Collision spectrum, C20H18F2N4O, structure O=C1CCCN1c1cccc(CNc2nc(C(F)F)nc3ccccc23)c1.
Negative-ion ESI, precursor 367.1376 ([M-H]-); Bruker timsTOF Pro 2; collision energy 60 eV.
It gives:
m/z height assignment
115.030 35
139.030 46 C9H3N2-
141.046 22 C9H5N2-
142.041 999 C8H4N3-
159.037 158
172.032 75
192.038 128 C9H4F2N3-
